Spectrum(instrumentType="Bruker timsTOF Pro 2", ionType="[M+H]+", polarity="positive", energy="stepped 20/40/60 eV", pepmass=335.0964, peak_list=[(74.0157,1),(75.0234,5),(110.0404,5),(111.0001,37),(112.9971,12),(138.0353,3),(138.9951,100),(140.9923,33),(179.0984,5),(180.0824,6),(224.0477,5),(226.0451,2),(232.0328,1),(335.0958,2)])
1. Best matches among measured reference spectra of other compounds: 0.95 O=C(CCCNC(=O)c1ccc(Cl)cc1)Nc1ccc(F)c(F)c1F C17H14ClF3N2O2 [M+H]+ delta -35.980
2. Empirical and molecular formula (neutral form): C17H16ClFN2O2
3. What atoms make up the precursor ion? C17H17ClFN2O2+
4. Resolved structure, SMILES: O=C(CCCNC(=O)c1ccc(Cl)cc1)Nc1ccc(F)cc1
